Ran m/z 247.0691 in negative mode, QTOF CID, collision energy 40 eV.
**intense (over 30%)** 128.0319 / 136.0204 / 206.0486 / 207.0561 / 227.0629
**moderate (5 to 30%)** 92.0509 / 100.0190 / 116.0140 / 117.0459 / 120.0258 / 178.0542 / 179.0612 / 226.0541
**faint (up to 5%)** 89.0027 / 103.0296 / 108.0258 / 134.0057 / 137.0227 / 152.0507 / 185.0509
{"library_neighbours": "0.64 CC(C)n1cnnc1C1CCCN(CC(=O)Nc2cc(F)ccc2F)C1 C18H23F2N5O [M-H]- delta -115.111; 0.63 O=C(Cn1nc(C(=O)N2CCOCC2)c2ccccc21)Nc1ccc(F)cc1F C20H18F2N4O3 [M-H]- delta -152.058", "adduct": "[M-H]-", "candidate_formulas": "C5H12ClF3N6 (-0.1 ppm), C13H10F2N2O (+1.0 ppm), C8H8N8O2 (-2.6 ppm), C7H12N4O6 (+2.8 ppm); 19 CHNOPSFCl formulas within 10 ppm", "formula": "C13H10F2N2O", "neutral_losses": "FH (hydrogen fluoride) to 227.0629", "smiles": "Fc1c(F)cccc1NC(=O)c1cccnc1C", "name": "N-(2,3-difluorophenyl)-2-methylpyridine-3-carboxamide"}
